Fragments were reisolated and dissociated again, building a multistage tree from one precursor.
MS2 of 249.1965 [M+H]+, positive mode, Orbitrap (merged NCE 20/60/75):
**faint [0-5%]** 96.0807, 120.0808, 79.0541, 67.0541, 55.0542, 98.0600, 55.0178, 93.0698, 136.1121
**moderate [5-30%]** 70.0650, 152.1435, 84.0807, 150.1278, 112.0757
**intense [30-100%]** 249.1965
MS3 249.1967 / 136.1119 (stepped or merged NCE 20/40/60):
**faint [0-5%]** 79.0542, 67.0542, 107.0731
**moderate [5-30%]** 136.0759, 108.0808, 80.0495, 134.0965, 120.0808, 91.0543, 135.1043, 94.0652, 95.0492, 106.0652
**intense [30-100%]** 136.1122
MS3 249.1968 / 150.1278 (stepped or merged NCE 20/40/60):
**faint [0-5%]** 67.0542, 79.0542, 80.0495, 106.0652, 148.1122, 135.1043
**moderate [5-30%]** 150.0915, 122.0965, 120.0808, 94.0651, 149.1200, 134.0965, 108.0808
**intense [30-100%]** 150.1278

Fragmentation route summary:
C15H25N2O+, minus C6H11NO gives C9H14N+
C15H25N2O+, minus C5H9NO gives C10H16N+
1. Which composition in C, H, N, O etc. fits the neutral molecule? C15H24N2O
2. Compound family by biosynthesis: Alkaloids / Lysine alkaloids / Quinolizidine alkaloids
3. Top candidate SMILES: C1CCN2CCCC3CN4C(=O)CCCC4C1C32
